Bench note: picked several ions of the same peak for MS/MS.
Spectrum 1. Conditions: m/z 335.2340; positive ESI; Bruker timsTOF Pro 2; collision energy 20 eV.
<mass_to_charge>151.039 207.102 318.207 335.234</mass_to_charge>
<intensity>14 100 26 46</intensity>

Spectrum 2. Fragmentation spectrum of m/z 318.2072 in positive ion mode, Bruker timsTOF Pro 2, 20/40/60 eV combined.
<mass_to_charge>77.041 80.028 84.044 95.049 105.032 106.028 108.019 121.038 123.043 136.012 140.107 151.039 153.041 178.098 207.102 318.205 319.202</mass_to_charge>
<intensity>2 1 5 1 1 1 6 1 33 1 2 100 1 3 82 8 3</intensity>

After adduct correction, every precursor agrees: 334.2267 from 335.2340 as [M+H]+; 334.2265 from 318.2072 as [M+H-NH3]+.
{"formula": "C19H30N2O3", "fragments": "from the [M+H]+ precursor, 318.207 C19H28NO3+; 207.102 C12H15O3+; 151.039 C8H7O3+", "smiles": "c1(OCC(C)C)ccc(C(=O)N2CCCC(C(C)N)C2)cc1OC"}
